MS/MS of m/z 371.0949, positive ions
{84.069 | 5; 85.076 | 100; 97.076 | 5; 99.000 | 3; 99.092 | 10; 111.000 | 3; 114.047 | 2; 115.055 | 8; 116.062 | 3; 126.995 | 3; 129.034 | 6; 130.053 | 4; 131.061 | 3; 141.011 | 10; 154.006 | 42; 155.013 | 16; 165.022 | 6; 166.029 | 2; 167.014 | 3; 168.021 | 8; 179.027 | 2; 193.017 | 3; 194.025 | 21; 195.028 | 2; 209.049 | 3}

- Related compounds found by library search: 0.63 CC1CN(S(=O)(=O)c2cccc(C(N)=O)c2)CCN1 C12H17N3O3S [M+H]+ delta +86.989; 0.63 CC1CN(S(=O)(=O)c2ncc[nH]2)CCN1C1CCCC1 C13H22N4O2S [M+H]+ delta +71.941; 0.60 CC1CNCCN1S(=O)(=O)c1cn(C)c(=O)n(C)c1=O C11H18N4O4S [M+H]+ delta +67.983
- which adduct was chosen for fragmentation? [M+H]+
- Assigned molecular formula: C15H19ClN4O3S
- Precursor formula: C15H20ClN4O3S+
- Main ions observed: 165.022 C8H6ClN2+; 141.011 C7H6ClO+; 111.000 C6H4Cl+; 99.092 C5H11N2+; 99.000 C5H4Cl+; 97.076 C5H9N2+; 85.076 C4H9N2+; 84.069 C4H8N2+
- Functional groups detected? methoxy, secondary amine, sulfonamide, benzene ring, piperazine, pyrazole, aryl chloride
- Structure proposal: COc1ccc(Cl)cc1-n1cc(S(=O)(=O)N2CCNC(C)C2)cn1
- Instrument: Bruker timsTOF Pro 2
- CE: 60 eV
- Collision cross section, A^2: 189.3
